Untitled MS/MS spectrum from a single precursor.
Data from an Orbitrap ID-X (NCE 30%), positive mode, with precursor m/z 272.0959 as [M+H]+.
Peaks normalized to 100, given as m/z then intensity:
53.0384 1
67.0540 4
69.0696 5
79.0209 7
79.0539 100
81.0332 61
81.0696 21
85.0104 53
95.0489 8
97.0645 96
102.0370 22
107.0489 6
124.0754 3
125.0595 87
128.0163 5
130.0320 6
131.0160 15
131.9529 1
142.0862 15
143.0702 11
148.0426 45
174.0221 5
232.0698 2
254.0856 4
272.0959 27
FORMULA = C12H17NO4S
SMILES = O=C(O)C1CC(NC(=O)C2CC3CCC2O3)CS1
